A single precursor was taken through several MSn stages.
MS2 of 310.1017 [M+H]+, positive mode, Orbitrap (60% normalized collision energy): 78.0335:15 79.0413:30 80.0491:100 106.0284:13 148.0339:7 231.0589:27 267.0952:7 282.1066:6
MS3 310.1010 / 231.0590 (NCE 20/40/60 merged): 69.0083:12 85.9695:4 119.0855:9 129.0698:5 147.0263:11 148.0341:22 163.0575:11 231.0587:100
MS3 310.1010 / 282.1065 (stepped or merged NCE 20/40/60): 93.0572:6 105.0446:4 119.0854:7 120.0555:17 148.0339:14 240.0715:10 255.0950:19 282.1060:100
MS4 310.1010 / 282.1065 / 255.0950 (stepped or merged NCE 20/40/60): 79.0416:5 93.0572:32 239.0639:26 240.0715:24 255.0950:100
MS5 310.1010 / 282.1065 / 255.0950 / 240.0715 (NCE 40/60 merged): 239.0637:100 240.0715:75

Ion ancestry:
C17H16N3OS+, minus C5H5N gives C12H11N2OS+
C17H16N3OS+, minus CO gives C16H16N3S+, minus CHN gives C15H15N2S+, minus CH3 gives C14H12N2S+
{"formula": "C17H15N3OS", "smiles": "Cc1ccc(-c2csc(NC(=O)c3ccncc3)n2)cc1C"}
